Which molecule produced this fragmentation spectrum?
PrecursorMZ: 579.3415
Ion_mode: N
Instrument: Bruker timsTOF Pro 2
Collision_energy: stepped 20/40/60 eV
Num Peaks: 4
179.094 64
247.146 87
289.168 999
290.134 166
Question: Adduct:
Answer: [2M-H]-
Question: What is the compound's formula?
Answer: C15H22N4O2
Question: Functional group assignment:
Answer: amide; pyrrolidine; pyrimidine
Question: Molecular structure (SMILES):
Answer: C=C(C)CC(C)C(=O)N1CCC(c2cc(O)nc(N)n2)C1
